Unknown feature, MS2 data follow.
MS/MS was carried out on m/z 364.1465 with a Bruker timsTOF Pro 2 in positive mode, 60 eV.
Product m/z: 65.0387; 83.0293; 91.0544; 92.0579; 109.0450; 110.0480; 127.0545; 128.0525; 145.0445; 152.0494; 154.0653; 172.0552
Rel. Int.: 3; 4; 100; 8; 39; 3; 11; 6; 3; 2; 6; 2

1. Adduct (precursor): [M+H]+
2. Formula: C21H18FN3O2
3. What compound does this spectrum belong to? N5-benzyl-N5-[(2-fluorophenyl)methyl]pyridine-2,5-dicarboxamide
4. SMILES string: NC(=O)c1ccc(C(=O)N(Cc2ccccc2)Cc2ccccc2F)cn1
